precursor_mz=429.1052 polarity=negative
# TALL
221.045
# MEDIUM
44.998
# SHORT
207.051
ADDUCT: [M+HCOO]-
FORMULA: C17H20O10
FRAGMENTS: 221.045 C11H9O5-; 44.998 CHO2-
RDBE: 8
NP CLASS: Shikimates and Phenylpropanoids / Coumarins / Simple coumarins
GROUPS: alcohol; methoxy; glycoside; benzene ring
SMILES: C1(Oc2c(OC)cc3ccc(=O)oc3c2OC)OC(CO)C(O)C(O)C1O
NAME: Calycanthoside
INSTRUMENT: Orbitrap ID-X
COLLISION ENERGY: 15% (normalized)
